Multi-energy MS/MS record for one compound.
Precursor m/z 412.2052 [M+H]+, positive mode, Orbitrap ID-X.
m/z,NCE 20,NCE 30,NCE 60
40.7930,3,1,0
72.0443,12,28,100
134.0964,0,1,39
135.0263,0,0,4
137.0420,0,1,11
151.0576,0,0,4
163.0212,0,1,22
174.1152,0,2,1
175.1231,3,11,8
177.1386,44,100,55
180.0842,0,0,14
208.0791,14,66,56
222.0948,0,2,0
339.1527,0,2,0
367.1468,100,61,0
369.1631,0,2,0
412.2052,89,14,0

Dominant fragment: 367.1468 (C21H23N2O2S+) at low energy, 72.0443 (C3H6NO+) at high energy.
Formula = C23H29N3O2S
Smiles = Cc1cccc(N2CCN(C(=O)C3CCc4sc(C(=O)N(C)C)cc4C3)CC2)c1
Name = N,N-DIMETHYL-5-[4-(3-METHYLPHENYL)PIPERAZINE-1-CARBONYL]-4,5,6,7-TETRAHYDRO-1-BENZOTHIOPHENE-2-CARBOXAMIDE
